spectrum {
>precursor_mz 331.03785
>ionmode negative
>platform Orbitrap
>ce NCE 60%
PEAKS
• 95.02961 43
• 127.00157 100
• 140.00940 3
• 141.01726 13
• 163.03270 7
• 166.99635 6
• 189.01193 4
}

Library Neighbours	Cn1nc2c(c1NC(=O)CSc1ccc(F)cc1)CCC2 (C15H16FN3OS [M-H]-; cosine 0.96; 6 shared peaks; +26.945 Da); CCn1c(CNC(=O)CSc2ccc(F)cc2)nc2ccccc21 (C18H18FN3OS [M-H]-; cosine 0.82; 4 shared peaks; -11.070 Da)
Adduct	[M-H]-
Candidate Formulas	C9H14ClF5O5 (+0.4 ppm), C11H6ClFN10 (+0.5 ppm), C16H13FN2OS2 (-0.6 ppm), C11H5F5N6O (+1.9 ppm); 56 CHNOPSFCl formulas within 5 ppm
Formula	C16H13FN2OS2
Fragments	189.01193 C9H5N2OS-, 95.02961 C6H4F-
Groups	amide; thioether; benzene ring; thiazole; aryl fluoride
Smiles	c1cc(F)ccc1SCC(=O)Nc1ccc2sc(C)nc2c1
